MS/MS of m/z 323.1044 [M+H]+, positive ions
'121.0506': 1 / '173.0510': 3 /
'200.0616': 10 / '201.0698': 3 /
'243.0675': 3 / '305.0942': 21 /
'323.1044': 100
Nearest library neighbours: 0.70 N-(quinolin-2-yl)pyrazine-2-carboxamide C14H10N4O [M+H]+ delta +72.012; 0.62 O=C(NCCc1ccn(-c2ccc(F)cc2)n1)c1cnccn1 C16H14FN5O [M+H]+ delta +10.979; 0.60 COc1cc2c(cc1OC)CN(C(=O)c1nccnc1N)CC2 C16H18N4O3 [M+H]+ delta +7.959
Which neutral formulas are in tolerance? C9H21Cl2FN4O3 (-1.1 ppm), C16H11FN6O (-2.2 ppm), C11H22F3O3PS (-2.5 ppm), C14H20ClFO5 (-3.7 ppm), C18H20ClFS (+4.0 ppm); 35 CHNOPSFCl formulas within 5 ppm
Best-fit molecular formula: C16H11FN6O
Determine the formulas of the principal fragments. 305.0942 C16H10FN6+, 200.0616 C11H7FN3+
Name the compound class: Diazanaphthalenes / Benzodiazines
functional_groups: amide; benzene ring; aryl fluoride
Compound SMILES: O=C(NNc1nc2cc(F)ccc2n2cccc12)c1cnccn1
Instrument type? Orbitrap ID-X
Collision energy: NCE 20%
